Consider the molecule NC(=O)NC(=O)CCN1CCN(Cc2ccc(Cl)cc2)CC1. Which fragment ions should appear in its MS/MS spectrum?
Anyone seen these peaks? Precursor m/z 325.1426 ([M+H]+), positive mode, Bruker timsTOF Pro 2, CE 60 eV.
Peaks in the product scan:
{"mz": [84.068, 89.038, 90.047, 97.076, 99.000, 125.016],
 "intensity": [23, 140, 31, 41, 56, 1000]}
CCS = 183.5
